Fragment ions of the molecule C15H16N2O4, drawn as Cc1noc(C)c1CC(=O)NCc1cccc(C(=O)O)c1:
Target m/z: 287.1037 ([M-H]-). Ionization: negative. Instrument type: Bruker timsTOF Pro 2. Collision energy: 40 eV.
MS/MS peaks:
5–30 %	77.0409 [C6H5-] 92.0524 [C6H6N-] 106.0692 [C7H8N-] 133.0687 [C9H9O-] 157.0756
> 30 %	69.0358 110.0611
CCS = 172.6
